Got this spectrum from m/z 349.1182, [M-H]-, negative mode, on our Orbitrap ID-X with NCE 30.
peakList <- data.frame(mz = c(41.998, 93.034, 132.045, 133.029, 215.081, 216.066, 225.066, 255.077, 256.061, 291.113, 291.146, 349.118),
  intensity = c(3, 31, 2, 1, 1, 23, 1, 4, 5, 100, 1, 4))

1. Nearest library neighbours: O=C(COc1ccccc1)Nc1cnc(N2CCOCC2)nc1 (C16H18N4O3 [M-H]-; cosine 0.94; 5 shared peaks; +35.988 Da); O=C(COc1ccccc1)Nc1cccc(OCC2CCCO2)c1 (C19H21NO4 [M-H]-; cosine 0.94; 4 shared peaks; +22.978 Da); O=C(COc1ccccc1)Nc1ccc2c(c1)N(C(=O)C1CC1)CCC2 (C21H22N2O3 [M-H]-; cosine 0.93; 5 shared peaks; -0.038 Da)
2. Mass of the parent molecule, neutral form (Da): 350.1267
3. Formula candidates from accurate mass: C14H19N6O3P (-0.4 ppm), C13H15FN8O3 (+1.0 ppm), C10H20Cl2N10 (+1.5 ppm), C18H20F2N2OS (-2.8 ppm), C20H18N2O4 (-3.4 ppm); 46 CHNOPSFCl formulas within 5 ppm
4. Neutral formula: C20H18N2O4
5. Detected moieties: amide; benzene ring; furan
6. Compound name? N-(2-furylmethyl)-3-[(phenoxyacetyl)amino]benzamide
7. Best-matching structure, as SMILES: O=C(COc1ccccc1)Nc1cccc(C(=O)NCc2ccco2)c1
